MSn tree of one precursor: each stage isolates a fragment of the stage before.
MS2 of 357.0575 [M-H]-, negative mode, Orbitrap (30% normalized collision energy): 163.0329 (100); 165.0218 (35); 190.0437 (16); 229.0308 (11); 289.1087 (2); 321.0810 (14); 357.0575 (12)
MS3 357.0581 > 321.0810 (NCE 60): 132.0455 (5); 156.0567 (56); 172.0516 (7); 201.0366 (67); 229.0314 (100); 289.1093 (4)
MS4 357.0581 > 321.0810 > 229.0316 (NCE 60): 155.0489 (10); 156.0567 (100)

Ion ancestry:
C17H14ClN4OS- -(ClH)-> C17H13N4OS- -(C6H6N)-> C11H7N3OS-
What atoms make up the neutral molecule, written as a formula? C17H15ClN4OS
Resolved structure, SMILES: c1ccc(C)c(NC(=O)c2cnc(Nc3cc(C)ccn3)s2)c1Cl
